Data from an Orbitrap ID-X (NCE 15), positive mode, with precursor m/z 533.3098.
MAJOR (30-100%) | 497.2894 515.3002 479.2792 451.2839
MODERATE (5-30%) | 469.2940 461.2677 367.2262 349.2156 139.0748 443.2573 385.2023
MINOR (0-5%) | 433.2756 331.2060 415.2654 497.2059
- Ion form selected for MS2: [M+H]+
- If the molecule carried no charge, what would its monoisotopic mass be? 532.3036
- Formula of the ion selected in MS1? C30H45O8+
- What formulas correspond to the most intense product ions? 515.3002 C30H43O7+, 497.2894 C30H41O6+, 479.2792 C30H39O5+
- Formula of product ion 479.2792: C30H39O5+
- What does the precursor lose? H2O (water) to 515.3002; H4O2 (two waters) to 497.2894
- Neutral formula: C30H44O8
- Unsaturation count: 9
- Compound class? Prenol lipids
- NP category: Terpenoids > Triterpenoids > Lanostane, Tirucallane and Euphane triterpenoids
- Detected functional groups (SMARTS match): carboxylic acid; ketone; alcohol; steroid-type tetracycle
- Name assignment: Ganoderic Acid G
- Structure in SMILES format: CC(CC(=O)CC(C)C1CC(=O)C2(C)C3=C(C(=O)C(O)C12C)C1(C)CCC(O)C(C)(C)C1CC3O)C(=O)O
- Has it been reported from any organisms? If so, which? Ganoderma lucidum
